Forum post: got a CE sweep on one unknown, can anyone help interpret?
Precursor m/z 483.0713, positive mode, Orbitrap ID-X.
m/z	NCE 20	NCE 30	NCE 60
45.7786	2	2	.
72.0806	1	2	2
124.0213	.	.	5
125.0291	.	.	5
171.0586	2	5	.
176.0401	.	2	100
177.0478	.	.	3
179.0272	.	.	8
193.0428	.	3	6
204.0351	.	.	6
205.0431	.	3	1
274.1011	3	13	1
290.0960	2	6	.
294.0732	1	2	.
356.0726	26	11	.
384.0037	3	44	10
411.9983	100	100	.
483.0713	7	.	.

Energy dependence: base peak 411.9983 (C16H12ClFN3O3S2+) at low CE -> 176.0401 (C9H8N2S+) at high CE.
What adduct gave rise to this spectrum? [M+H]+. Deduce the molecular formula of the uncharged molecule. C20H20ClFN4O3S2. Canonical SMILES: N(c1cc(F)ccc1Cl)S(=O)(=O)c1cc(-c2nc(C)cs2)n(CC(=O)N2CCCC2)c1.
